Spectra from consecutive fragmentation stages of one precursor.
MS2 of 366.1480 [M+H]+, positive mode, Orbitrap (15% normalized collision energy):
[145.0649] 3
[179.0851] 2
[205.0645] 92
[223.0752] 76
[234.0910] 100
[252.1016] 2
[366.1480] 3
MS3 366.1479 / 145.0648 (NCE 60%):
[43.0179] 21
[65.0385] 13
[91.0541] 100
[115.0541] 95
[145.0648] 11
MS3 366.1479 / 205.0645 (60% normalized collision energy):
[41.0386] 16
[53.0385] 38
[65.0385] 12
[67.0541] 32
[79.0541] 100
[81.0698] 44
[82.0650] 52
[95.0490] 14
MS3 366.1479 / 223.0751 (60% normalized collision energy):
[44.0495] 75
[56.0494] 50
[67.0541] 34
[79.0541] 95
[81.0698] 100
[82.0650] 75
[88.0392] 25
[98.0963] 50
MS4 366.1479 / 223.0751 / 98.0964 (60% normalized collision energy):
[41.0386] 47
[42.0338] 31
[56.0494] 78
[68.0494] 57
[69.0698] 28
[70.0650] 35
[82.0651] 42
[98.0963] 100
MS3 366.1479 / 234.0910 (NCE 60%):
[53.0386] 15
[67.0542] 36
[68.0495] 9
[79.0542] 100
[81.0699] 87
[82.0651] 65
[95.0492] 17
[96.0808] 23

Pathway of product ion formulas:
C17H24N3O4S+, minus C7H15N3O3S gives C10H9O+
C17H24N3O4S+, minus C10H11NO gives C7H13N2O3S+
Question: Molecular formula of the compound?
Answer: C17H23N3O4S
Question: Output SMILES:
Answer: Cc1oc2ccccc2c1CNC(=O)N1CCC(CS(N)(=O)=O)CC1
